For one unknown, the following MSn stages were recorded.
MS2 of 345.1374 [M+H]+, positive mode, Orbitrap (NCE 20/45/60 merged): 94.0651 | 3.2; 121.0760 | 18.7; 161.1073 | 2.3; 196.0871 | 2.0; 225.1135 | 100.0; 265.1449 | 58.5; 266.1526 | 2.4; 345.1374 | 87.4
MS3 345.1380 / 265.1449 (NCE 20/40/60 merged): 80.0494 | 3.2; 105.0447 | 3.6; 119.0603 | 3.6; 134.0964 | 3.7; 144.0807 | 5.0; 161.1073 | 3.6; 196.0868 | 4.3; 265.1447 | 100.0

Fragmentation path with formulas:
C17H21N4O2S+, minus CH4O2S gives C16H17N4+
{"formula": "C17H20N4O2S", "smiles": "n1c(-c2cccnc2)nc2c(c1N1CCC(S(C)(=O)=O)C1)CCC2"}
